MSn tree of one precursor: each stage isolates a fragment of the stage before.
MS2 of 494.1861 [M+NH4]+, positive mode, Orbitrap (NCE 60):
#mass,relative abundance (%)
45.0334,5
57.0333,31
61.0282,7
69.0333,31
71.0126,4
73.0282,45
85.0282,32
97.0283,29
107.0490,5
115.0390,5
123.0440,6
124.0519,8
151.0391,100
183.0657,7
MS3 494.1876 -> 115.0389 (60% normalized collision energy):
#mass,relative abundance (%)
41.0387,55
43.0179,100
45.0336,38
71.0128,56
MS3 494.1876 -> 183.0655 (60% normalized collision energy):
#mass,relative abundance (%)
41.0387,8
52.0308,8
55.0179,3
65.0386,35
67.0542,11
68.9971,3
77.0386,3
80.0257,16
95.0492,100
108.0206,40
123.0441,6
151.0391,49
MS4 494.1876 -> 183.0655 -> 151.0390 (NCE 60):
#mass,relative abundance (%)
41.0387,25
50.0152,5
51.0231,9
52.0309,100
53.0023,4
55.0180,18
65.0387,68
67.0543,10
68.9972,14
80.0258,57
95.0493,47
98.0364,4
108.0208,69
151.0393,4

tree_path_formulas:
C20H32NO13+ -(C15H25NO10)-> C5H7O3+
C20H32NO13+ -(C11H21NO9)-> C9H11O4+ -(CH4O)-> C8H7O3+
Chemical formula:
C20H28O13
Output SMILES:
COC(=O)c1ccc(OC)cc1OC1OC(COC2OCC(O)C(O)C2O)C(O)C(O)C1O
Annotated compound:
Primeverin
